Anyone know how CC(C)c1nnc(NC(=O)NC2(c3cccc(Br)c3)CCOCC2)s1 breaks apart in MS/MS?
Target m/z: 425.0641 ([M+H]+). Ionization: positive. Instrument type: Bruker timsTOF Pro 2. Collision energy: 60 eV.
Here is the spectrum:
75.002 [14]; 102.013 [5] = C2H4N3S+; 102.038 [11]; 102.047 [3];
104.063 [4]; 115.055 [5]; 116.063 [6]; 127.033 [13] = C5H7N2S+;
128.029 [5] = C4H6N3S+; 129.036 [18]; 129.071 [10] = C10H9+; 130.078 [20] = C10H10+;
142.078 [4] = C11H10+; 144.060 [100] = C5H10N3S+; 168.965 [7] = C7H6Br+; 170.040 [15] = C6H8N3OS+
Ion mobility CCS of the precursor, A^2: 194.8
